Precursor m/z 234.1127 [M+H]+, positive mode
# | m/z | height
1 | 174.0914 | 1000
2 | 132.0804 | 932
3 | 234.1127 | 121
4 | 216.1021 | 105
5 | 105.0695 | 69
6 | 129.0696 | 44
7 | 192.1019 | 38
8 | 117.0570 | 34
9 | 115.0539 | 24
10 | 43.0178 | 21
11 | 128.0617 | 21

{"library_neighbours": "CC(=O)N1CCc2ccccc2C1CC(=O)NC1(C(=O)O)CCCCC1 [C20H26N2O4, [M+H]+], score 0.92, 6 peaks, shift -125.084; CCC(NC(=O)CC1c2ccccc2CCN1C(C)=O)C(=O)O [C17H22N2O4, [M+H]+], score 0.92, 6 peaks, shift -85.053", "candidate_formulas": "C13H15NO3 (+1.0 ppm), C11H17F2NS (+1.9 ppm), C6H15N7OS (-2.0 ppm), C10H16FNO4 (-3.9 ppm), C8H16ClN5O (+4.7 ppm)", "formula": "C13H15NO3", "smiles": "c1ccc2c(c1)C(CC(=O)O)N(C(C)=O)CC2", "instrument": "Orbitrap ID-X", "collision_energy": "stepped or merged NCE 15/20/60"}
